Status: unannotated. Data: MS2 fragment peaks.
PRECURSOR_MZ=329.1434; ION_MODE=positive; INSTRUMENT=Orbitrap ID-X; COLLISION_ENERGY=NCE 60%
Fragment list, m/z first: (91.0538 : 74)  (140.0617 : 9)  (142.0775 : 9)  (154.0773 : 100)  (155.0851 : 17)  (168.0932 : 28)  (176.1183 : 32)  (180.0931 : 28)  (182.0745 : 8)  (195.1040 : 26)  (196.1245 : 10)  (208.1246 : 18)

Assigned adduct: [M+H]+. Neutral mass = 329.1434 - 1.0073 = 328.1361 Da.
Accurate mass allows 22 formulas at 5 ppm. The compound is C14H21FN4O2S (-2.4 ppm, 6 rings plus double bonds).
Assign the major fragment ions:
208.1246 C11H15FN3+, loss of C3H7NO2S
196.1245 C10H15FN3+, loss of C4H7NO2S
195.1040 C9H12FN4+, loss of C5H10O2S
180.0931 C9H11FN3+, loss of C5H11NO2S
176.1183 C10H14N3+, loss of C4H8FNO2S
168.0932 C8H11FN3+, loss of C6H11NO2S
154.0773 C7H9FN3+, loss of C7H13NO2S
142.0775 C6H9FN3+, loss of C8H13NO2S
140.0617 C6H7FN3+, loss of C8H15NO2S
Substructure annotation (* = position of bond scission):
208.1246 *C1CCN(c2ncnc(CC)c2F)CC1
196.1245 *CCN(CC*)c1ncnc(CC)c1F
195.1040 *NC1CCN(c2ncnc(*)c2F)CC1
142.0775 *N(*)c1ncnc(CC)c1F
The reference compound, CCc1ncnc(N2CCC(NS(=O)(=O)C3CC3)CC2)c1F, has the formula C14H21FN4O2S.
